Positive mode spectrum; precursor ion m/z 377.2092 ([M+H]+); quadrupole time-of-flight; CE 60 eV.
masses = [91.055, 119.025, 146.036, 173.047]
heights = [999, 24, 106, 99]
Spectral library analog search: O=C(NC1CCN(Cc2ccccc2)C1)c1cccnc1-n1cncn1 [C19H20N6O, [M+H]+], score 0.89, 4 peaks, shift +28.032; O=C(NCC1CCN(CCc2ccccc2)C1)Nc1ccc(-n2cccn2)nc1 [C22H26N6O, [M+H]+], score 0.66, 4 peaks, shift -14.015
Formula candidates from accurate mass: C15H29ClF4N4 (+0.6 ppm), C21H24N6O (+2.0 ppm), C15H26F2N6O3 (-4.0 ppm); 58 CHNOPSFCl formulas within 10 ppm
Which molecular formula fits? C21H24N6O
Calculated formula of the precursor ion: C21H25N6O+
Which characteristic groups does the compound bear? amide; tertiary amine; benzene ring; pyridine
Translate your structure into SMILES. CC1CCN(C(=O)c2ccc(-n3cncn3)nc2)CCN1Cc1ccccc1
